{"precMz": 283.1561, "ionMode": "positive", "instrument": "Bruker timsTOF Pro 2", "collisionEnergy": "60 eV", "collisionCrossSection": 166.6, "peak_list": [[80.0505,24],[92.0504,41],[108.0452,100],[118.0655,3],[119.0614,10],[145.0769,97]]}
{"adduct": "[M+H]+", "candidate_formulas": "C8H20ClFN8 (+1.7 ppm), C16H18N4O (+2.7 ppm), C8H22N6O3S (+5.0 ppm), C12H24ClFN2O2 (-7.8 ppm); 19 CHNOPSFCl formulas within 10 ppm", "formula": "C16H18N4O", "fragments": "145.0769 C9H9N2+; 119.0614 C7H7N2+; 108.0452 C6H6NO+; 92.0504 C6H6N+; 80.0505 C5H6N+", "rdbe": "10", "name": "N-[2-(1H-1,3-benzodiazol-2-yl)ethyl]-N,1-dimethyl-1H-pyrrole-2-carboxamide", "smiles": "CN(CCc1nc2ccccc2[nH]1)C(=O)c1cccn1C"}
